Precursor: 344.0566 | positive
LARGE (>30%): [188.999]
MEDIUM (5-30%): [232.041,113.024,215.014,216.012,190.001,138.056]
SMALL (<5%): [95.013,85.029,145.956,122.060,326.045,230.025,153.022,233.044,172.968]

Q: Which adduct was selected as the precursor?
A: [M+H]+
Q: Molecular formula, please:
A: C14H15Cl2N3O3
Q: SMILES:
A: O=C(O)C1CC1C(=O)N1CCN(c2ncc(Cl)cc2Cl)CC1
Q: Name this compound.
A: 2-[4-(3,5-dichloropyridin-2-yl)piperazine-1-carbonyl]cyclopropane-1-carboxylic acid
Q: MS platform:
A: Bruker timsTOF Pro 2
Q: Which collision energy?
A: 40 eV
Q: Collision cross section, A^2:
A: 166.6
